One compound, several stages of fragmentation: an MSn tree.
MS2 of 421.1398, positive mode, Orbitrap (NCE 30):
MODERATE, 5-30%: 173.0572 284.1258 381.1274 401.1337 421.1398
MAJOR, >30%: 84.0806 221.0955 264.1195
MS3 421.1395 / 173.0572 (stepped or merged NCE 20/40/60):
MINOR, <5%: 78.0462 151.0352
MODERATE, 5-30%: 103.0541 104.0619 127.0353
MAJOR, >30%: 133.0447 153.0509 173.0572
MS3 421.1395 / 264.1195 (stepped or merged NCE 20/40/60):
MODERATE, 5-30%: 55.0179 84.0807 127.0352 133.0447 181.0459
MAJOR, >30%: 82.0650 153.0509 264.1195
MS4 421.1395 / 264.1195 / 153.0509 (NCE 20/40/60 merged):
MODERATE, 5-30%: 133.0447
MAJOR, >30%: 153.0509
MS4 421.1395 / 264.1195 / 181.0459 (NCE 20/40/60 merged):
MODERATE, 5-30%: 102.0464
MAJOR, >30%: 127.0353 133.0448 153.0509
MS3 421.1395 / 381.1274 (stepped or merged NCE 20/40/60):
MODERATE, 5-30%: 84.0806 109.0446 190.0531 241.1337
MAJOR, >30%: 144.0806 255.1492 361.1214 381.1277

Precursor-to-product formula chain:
C18H24F3N2O4S+, minus C9H16N2O4S gives C9H8F3+
C18H24F3N2O4S+, minus C3H8FNO3S gives C15H16F2NO+, minus C6H9NO gives C9H7F2+
C18H24F3N2O4S+, minus C3H8FNO3S gives C15H16F2NO+, minus C5H9N gives C10H7F2O+
C18H24F3N2O4S+, minus F2H2 gives C18H22FN2O4S+
Q: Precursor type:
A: [M+H]+
Q: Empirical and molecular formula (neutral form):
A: C18H23F3N2O4S
Q: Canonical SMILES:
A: C(=O)(CCc1ccc(C(F)(F)F)cc1)N1CCC(S(=O)(=O)CC(=O)NC)CC1
